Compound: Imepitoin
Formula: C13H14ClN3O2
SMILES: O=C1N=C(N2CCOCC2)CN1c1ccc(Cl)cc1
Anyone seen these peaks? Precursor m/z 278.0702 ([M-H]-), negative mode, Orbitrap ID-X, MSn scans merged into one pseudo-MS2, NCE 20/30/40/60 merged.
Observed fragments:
Mz=41.9983 | y=52 | ion=CNO-
Mz=164.9985 | y=2 | ion=C8H4ClNO-
Mz=177.0222 | y=2 | ion=C9H6ClN2-
Mz=208.0040 | y=3
Mz=209.0118 | y=100
Mz=234.0432 | y=14 | ion=C11H9ClN3O-
Mz=235.0636 | y=11 | ion=C12H12ClN2O-
Mz=248.0587 | y=6 | ion=C12H11ClN3O-
Mz=278.0692 | y=96 | ion=C13H13ClN3O2-
